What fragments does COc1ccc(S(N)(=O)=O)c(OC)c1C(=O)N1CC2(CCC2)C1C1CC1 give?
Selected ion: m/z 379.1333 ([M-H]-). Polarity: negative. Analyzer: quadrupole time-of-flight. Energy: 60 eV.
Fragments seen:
Abundant (>30%):
77.966,122.024,285.126
Less abundant (5-30%):
61.971,78.036,78.974,79.981,107.037,107.041,121.030,135.031,143.005,149.012,170.999,177.031,213.981
